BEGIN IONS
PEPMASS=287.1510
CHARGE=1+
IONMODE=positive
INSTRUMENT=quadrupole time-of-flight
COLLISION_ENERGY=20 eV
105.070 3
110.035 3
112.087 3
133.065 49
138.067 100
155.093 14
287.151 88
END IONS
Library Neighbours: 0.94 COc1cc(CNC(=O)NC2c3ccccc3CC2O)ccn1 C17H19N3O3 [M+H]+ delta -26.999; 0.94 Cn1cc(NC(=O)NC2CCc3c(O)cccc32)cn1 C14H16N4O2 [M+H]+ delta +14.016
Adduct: [M+H]+
Neutral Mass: 286.1430
Formula: C15H18N4O2
Precursor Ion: C15H19N4O2+
Smiles: CCn1cc(NC(=O)NC2CCOc3ccccc32)cn1
